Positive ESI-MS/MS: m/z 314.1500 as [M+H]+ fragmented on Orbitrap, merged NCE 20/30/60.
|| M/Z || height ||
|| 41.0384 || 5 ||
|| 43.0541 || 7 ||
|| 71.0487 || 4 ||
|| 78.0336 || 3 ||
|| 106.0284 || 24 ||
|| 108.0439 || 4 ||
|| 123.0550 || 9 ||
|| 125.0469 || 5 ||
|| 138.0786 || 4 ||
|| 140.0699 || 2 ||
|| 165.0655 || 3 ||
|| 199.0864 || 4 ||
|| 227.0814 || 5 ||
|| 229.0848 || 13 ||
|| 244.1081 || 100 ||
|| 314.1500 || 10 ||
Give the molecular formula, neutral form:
C17H19N3O3
Compound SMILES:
COc1cc(NC(=O)c2cccnc2)ccc1NC(=O)C(C)C
